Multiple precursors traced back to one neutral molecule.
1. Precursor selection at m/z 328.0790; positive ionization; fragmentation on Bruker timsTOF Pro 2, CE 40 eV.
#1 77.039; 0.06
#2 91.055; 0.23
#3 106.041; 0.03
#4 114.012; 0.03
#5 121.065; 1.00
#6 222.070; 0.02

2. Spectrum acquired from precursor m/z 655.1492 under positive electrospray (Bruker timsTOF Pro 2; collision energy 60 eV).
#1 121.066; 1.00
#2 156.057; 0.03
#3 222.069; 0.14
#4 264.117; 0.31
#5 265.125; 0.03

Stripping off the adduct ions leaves 327.0717 from 328.0790 as [M+H]+, 327.0710 from 655.1492 as [2M+H]+.
1. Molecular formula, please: C13H17N3O3S2
2. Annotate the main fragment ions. from the [M+H]+ precursor, 121.065 C8H9O+, 91.055 C7H7+, 77.039 C6H5+
3. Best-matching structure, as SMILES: CCCNc1nnc(S(=O)(=O)Cc2cccc(OC)c2)s1
